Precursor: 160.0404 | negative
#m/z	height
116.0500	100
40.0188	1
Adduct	[M-H]-
Neutral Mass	161.0477
Formula	C9H7NO2
Neutral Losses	CO2 (carbon dioxide) to 116.0500
Class	Indoles and derivatives
Smiles	O=C(O)c1c[nH]c2ccccc12
Name	Indole-3-carboxylic acid
Reported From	Streptomyces mutabilis, Taraxacum mongolicum and 10 more
Instrument	Orbitrap ID-X
Collision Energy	60% (normalized)
